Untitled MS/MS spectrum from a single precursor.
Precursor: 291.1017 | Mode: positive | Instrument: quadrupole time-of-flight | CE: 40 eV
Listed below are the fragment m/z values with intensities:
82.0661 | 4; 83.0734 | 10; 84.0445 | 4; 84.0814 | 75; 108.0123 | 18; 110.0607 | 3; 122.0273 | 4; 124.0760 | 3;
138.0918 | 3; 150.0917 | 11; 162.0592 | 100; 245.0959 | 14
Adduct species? [M+H]+. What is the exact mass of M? 290.0936. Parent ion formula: C11H19N2O5S+. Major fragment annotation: 245.0959 C10H17N2O3S+; 162.0592 C6H12NO2S+; 150.0917 C9H12NO+; 108.0123 C2H6NO2S+; 84.0814 C5H10N+. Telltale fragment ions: 84.0814 = tetrahydropyridinium (piperidine type). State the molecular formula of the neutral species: C11H18N2O5S. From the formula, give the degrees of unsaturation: 4. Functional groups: carboxylic acid; amide; sulfonamide; piperidine. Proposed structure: O=S(C)(=O)N1CCCC(C(=O)NC2(C(=O)O)CC2)C1. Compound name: 1-(1-methanesulfonylpiperidine-3-amido)cyclopropane-1-carboxylic acid.
